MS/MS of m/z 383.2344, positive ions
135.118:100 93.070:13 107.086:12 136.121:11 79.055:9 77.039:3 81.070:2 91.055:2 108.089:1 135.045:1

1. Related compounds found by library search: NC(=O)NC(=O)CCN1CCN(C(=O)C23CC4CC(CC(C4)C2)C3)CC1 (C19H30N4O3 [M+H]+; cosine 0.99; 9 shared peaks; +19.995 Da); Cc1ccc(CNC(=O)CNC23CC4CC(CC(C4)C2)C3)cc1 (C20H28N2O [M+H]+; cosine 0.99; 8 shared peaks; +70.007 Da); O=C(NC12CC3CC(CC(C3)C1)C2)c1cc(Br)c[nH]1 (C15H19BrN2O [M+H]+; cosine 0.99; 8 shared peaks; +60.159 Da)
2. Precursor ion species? [M+H]+
3. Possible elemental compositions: C21H27FN6 (-2.6 ppm), C23H30N2O3 (+3.9 ppm), C19H36ClFO4 (-3.9 ppm); 47 CHNOPSFCl formulas within 10 ppm
4. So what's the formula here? C23H30N2O3
5. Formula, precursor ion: C23H31N2O3+
6. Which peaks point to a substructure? 91.055 = benzyl/tropylium; 77.039 = phenyl
7. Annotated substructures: carboxylic acid, amide, tertiary amine, benzene ring, piperazine
8. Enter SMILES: C1C2CC3CC(C2)CC1(C(=O)N1CCN(Cc2ccc(C(=O)O)cc2)CC1)C3
9. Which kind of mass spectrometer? Bruker timsTOF Pro 2
10. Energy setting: 60 eV
11. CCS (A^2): 204.2
